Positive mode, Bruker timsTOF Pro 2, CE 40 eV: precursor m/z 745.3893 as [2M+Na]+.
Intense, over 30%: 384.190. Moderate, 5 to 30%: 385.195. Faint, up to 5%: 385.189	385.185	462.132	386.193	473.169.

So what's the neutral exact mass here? 361.2002. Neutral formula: C19H27N3O4.
